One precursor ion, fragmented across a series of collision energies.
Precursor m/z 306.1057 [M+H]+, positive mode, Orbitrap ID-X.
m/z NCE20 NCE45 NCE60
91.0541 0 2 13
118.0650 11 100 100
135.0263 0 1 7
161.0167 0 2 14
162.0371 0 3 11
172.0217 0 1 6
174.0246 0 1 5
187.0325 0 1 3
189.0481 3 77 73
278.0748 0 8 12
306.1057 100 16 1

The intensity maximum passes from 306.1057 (C18H16N3S+) at low energy to 118.0650 (C8H8N+) at high energy.
What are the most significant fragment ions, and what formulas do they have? 278.0748 C16H12N3S+, 189.0481 C10H9N2S+, 162.0371 C9H8NS+, 161.0167 C8H5N2S+, 118.0650 C8H8N+. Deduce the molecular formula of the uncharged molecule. C18H15N3S. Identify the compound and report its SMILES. N#Cc1c(N=Cc2c[nH]c3ccccc23)sc2c1CCCC2.
